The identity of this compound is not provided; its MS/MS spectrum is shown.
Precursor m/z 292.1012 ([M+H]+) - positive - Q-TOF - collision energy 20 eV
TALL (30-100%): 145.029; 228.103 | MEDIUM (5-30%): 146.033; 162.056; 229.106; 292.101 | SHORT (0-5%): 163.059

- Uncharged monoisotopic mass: 291.0929
- Elemental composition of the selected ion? C15H18NO3S+
- Assign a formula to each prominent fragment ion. 228.103 C14H14NO2+, 162.056 C9H8NO2+, 145.029 C9H5O2+
- Fragment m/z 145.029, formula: C9H5O2+
- What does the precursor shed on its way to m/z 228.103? CH4OS
- What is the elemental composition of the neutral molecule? C15H17NO3S
- Double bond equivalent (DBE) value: 8
- Structural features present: amide; benzene ring; furan
- Proposed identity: N-[(1-methanesulfinylcyclobutyl)methyl]-1-benzofuran-2-carboxamide
- SMILES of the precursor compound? C1CCC1(CNC(=O)c1cc2ccccc2o1)S(C)=O
